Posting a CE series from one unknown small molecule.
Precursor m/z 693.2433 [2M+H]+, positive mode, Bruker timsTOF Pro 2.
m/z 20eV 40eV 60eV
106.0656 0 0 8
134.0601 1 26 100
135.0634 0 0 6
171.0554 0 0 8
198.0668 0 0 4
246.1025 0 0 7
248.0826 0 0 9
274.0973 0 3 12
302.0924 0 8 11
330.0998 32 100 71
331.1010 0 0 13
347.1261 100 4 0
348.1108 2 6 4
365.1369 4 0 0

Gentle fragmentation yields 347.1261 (C18H15N6O2+) as the main ion, while stronger fragmentation makes 134.0601 (C8H8NO+) the main ion.
fragments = 347.1261 C18H15N6O2+, 330.0998 C18H12N5O2+, 134.0601 C8H8NO+
formula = C18H14N6O2
smiles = NC(=O)c1cccc(Cn2nnc3c(cnn3-c3ccccc3)c2=O)c1
name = 3-({4-oxo-7-phenyl-3H,4H,7H-pyrazolo[3,4-d][1,2,3]triazin-3-yl}methyl)benzamide
